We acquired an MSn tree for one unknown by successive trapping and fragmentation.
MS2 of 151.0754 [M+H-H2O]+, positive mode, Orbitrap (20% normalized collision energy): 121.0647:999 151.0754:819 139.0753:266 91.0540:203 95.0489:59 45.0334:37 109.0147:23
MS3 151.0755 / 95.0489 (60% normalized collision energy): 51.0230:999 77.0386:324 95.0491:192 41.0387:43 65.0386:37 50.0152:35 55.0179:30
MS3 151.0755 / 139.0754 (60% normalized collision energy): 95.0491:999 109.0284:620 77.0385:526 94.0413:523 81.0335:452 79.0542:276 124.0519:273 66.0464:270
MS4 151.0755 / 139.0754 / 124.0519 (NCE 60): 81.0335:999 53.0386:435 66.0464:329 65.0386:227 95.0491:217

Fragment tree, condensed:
C9H11O2+, minus C3H4O gives C6H7O+
C9H11O2+, minus C gives C8H11O2+, minus CH3 gives C7H8O2+
Provide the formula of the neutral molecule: C9H12O3. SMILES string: COc1ccc(CO)c(OC)c1. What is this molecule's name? 2,4-Dimethoxybenzyl alcohol.
